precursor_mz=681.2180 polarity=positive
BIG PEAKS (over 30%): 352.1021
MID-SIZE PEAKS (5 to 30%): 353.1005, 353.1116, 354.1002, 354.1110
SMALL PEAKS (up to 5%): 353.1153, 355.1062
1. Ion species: [2M+Na]+
2. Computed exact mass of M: 329.1156
3. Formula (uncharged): C15H16ClN7
4. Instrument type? Bruker timsTOF Pro 2
5. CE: 20 eV
6. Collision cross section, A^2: 281.1
